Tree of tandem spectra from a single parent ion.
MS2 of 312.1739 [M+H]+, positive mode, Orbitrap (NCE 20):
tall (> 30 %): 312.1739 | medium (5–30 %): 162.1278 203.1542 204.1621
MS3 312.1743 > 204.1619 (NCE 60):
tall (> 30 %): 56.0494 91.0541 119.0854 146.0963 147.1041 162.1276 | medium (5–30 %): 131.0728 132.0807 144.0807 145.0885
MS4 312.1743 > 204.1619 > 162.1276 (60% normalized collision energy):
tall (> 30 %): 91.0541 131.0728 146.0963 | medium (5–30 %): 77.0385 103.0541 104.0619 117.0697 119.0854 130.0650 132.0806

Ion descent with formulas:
C15H26N3O2S+ -(C2H6NO2S)-> C13H20N2+ -(C2H4N)-> C11H16N+
formula	C15H25N3O2S
smiles	Cc1cc(C)c(N2CCN(S(=O)(=O)N(C)C)CC2)c(C)c1
name	4-mesityl-N,N-dimethyl-1-piperazinesulfonamide
